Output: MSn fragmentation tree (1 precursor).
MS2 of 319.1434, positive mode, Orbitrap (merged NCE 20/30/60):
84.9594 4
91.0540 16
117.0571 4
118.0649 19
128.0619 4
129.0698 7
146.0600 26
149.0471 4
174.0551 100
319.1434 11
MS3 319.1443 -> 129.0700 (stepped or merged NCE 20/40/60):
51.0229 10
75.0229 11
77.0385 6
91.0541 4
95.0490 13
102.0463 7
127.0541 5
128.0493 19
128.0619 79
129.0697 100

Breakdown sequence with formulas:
C20H19N2O2+ -(C10H10N2O2)-> C10H9+
- Adduct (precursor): [M+H]+
- Give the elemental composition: C20H18N2O2
- SMILES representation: COc1c(C(=O)N2CC=C(c3ccccc3)C2)[nH]c2ccccc12
